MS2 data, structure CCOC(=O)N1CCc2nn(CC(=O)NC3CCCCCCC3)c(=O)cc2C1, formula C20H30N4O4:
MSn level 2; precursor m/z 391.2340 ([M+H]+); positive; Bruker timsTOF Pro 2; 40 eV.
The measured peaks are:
mz 208.1088; int 100; assignment C10H14N3O2+ | mz 236.1037; int 38; assignment C11H14N3O3+ | mz 180.0775; int 21; assignment C8H10N3O2+ | mz 264.0979; int 11; assignment C12H14N3O4+ | mz 136.0873; int 3; assignment C7H10N3+
Ion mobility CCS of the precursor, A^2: 207.7
